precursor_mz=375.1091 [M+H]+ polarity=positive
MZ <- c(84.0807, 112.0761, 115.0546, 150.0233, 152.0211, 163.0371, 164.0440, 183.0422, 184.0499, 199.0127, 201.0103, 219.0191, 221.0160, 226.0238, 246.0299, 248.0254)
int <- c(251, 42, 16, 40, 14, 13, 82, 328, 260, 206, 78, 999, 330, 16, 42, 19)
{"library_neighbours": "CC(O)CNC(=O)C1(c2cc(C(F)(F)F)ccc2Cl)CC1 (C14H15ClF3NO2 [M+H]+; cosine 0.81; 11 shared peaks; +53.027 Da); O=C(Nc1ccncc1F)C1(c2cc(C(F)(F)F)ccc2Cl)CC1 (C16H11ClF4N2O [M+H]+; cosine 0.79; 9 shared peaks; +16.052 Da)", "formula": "C17H18ClF3N2O2", "fragments": "246.0299 C11H8ClF3N+, 183.0422 C10H6F3+, 112.0761 C6H10NO+, 84.0807 C5H10N+", "smiles": "FC(F)(F)c1ccc(Cl)c(C2(C(=O)NC3CCCCNC3=O)CC2)c1", "name": "1-[2-chloro-5-(trifluoromethyl)phenyl]-N-(2-oxoazepan-3-yl)cyclopropane-1-carboxamide", "instrument": "Bruker timsTOF Pro 2", "collision_energy": "40 eV", "ccs": "182.1"}
